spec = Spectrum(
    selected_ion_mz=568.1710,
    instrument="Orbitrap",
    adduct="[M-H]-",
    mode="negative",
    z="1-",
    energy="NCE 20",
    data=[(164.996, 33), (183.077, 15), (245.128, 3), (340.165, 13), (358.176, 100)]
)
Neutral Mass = 569.1785
Formula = C26H27F4N3O7
Fragments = 183.077 C8H11N2O3-
Class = Organic acids and derivatives > Peptidomimetics > Hybrid peptides
Groups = carboxylic acid, amide, ketone, benzene ring, aryl fluoride
Smiles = C(=O)(COc1c(F)c(F)cc(F)c1F)C(CC(=O)O)NC(=O)C(C)NC(=O)C(=O)Nc1ccccc1C(C)(C)C
Name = Emricasan
